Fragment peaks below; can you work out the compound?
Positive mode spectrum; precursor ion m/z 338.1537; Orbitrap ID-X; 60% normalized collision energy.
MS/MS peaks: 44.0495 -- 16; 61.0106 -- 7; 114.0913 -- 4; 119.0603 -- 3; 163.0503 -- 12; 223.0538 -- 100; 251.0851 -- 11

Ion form [M+H]+; neutral M computed as 338.1537 - 1.0073 = 337.1464.
A 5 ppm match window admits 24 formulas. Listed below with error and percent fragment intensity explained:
C14H17F2N7O +0.5 ppm, 87%
C16H23N3O3S +1.2 ppm, 100%
C11H24ClN7OS +3.8 ppm, 90%
Assigned: C16H23N3O3S; ppm error +1.2; rings + double bonds 7.
Fragment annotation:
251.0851 C12H15N2O2S+, loss of morpholine (C4H9NO)
223.0538 C10H11N2O2S+, loss of C6H13NO
114.0913 C6H12NO+, loss of C10H12N2O2S
44.0495 C2H6N+, loss of C14H18N2O3S
Answer: C16H23N3O3S, C1CN(CCNC(=S)Nc2ccc(C(=O)OCC)cc2)CCO1
